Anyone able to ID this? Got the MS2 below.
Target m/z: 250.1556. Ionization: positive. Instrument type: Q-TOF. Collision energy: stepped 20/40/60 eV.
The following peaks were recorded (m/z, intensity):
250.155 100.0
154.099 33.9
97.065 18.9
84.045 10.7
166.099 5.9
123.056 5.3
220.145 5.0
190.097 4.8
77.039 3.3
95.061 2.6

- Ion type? [M+H-H2O]+
- Proposed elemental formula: C13H21N3O3
- Which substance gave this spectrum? 4-{[(4-methoxy-6-methylpyrimidin-2-yl)(methyl)amino]methyl}oxan-4-ol
- Predicted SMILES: COc1cc(C)nc(N(C)CC2(O)CCOCC2)n1
